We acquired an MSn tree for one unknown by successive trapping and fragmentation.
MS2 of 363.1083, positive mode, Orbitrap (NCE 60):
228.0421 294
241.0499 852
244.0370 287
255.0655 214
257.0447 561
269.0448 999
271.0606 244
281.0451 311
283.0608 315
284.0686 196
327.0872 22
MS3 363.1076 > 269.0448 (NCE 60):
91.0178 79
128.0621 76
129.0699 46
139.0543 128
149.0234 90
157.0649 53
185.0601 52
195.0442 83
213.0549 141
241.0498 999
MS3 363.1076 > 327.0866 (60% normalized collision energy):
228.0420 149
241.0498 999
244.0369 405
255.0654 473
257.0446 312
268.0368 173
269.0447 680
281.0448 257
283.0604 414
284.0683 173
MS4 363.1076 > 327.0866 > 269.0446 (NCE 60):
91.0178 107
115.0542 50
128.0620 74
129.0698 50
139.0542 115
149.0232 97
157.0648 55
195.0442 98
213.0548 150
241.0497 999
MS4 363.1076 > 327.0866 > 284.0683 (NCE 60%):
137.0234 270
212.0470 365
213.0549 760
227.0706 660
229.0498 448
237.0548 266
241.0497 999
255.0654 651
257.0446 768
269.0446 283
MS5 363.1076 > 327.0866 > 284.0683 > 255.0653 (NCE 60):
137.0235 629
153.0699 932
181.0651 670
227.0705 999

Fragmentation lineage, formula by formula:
C18H19O8+ -(C3H10O3)-> C15H9O5+
C18H19O8+ -(H4O2)-> C18H15O6+ -(C3H6O)-> C15H9O5+
C18H19O8+ -(H4O2)-> C18H15O6+ -(C2H3O)-> C16H12O5+ -(CHO)-> C15H11O4+
Which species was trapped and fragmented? [M+H]+. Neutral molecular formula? C18H18O8. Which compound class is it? Organoheterocyclic compounds > Benzopyrans > 1-benzopyrans. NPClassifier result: Polyketides > Xanthones > Methyl xanthones. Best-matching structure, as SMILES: COc1cc(O)c(C(CO)C(O)CO)c2oc3cccc(O)c3c(=O)c12. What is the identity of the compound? Secosterigmatocystin.
